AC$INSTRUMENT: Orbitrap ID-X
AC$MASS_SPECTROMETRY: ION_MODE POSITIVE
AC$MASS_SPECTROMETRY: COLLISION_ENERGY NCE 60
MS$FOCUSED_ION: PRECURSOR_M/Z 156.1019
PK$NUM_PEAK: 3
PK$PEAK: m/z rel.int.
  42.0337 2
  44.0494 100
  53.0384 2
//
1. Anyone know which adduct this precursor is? [M+H]+
2. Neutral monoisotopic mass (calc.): 155.0946
3. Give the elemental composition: C8H13NO2
4. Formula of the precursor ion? C8H14NO2+
5. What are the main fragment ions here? 44.0494 C2H6N+
6. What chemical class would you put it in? Alkaloids and derivatives
7. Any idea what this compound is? arecoline
8. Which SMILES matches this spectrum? COC(=O)C1=CCCN(C)C1
9. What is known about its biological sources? Areca catechu
